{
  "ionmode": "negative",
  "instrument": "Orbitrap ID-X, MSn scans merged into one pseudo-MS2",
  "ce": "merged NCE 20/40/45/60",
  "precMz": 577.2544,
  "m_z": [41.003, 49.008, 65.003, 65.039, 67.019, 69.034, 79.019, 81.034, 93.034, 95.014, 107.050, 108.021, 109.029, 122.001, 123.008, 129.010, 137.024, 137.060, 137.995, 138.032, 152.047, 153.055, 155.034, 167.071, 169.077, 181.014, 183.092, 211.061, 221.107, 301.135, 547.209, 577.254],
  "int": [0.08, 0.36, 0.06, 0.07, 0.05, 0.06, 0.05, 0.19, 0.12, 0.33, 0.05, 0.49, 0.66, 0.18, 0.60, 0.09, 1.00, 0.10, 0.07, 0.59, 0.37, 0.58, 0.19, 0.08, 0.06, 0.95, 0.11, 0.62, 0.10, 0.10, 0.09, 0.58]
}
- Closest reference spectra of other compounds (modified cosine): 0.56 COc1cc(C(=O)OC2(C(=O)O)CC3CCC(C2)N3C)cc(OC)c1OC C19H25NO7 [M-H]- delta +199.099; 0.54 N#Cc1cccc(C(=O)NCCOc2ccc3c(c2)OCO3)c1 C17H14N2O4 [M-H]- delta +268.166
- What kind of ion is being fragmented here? [M-H]-
- What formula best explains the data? C32H38N2O8
- Identify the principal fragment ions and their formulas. 211.061 C10H11O5-; 138.032 C7H6O3-; 109.029 C6H5O2-
- What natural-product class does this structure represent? Alkaloids > Tryptophan alkaloids
- Report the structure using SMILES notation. N12CCc3c([nH]c4ccccc34)C1CC1C(CC(OC(=O)c3cc(OC)c(OC)c(OC)c3)C(OC)C1C(=O)OC)C2
- Can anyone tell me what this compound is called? Deserpidine
- Anyone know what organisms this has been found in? Rauvolfia tetraphylla, Rauvolfia serpentina
